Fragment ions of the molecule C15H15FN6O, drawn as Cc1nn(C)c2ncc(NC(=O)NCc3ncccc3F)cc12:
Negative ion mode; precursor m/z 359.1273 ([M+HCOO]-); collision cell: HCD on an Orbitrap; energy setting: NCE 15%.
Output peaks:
abundant, 30-100%: 41.9981 [CNO-]	44.9977	293.1149 [C15H13N6O-].
